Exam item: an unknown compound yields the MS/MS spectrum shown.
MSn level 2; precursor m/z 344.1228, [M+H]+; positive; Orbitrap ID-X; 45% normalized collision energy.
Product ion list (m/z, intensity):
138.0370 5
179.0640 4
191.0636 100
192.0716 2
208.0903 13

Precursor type [M+H]+; M(neutral) = 344.1228 - 1.0073 = 343.1155 Da.
Formula: C18H18FN3OS, +0.2 ppm, RDBE 11 (one of 33 candidates at 5 ppm).
Main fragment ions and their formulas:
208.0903 C10H14N3S+, loss of C8H5FO
191.0636 C10H11N2S+, loss of C8H8FNO
179.0640 C9H11N2S+, loss of C9H8FNO
Compound: Cn1cc(-c2cccs2)nc1CCNC(=O)Cc1ccc(F)cc1; Formula: C18H18FN3OS
